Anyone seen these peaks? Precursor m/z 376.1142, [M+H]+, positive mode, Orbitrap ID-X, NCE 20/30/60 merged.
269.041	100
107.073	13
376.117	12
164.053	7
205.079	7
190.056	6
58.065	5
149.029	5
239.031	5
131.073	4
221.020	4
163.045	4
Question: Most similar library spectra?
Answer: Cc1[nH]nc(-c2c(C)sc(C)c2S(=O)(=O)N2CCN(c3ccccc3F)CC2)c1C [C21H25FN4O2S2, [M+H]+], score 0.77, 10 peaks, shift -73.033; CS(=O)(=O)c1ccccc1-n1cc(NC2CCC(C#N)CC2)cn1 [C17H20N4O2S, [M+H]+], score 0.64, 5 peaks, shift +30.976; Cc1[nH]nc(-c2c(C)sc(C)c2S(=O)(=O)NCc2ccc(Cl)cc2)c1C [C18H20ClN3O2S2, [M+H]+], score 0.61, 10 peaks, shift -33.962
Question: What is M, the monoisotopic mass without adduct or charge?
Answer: 375.1075
Question: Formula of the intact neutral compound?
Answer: C18H21N3O2S2
Question: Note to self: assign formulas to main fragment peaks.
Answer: 269.041 C11H13N2O2S2+, 205.079 C11H13N2S+, 107.073 C7H9N+
Question: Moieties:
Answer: aniline nitrogen, sulfonamide, benzene ring, thiophene, pyrazole
Question: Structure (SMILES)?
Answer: Cc1cccc(NS(=O)(=O)c2c(C)sc(C)c2-c2n[nH]c(C)c2C)c1
Question: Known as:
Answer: 4-(3,4-DIMETHYL-1H-PYRAZOL-5-YL)-2,5-DIMETHYL-N-(3-METHYLPHENYL)THIOPHENE-3-SULFONAMIDE
